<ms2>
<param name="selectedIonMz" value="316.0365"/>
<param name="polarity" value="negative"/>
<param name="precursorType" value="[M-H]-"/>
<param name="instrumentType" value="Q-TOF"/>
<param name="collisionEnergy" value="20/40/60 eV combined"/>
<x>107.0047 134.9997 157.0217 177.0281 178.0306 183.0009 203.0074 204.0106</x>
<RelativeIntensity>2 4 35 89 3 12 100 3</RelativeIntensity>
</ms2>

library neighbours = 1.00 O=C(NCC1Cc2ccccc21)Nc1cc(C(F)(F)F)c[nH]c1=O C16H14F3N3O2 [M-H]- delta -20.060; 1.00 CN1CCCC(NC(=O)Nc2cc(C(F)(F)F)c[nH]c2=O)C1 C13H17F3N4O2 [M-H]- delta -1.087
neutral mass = 317.0446
formula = C12H10F3N3O2S
fragments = 203.0074 C7H2F3N2O2-; 183.0009 C7HF2N2O2-; 177.0281 C6H4F3N2O-; 157.0217 C6H3F2N2O-
groups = urea; pyridine; thiophene; trifluoromethyl
smiles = O=C(NCc1ccsc1)Nc1cc(C(F)(F)F)c[nH]c1=O
name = 1-[2-oxo-5-(trifluoromethyl)-1,2-dihydropyridin-3-yl]-3-[(thiophen-3-yl)methyl]urea
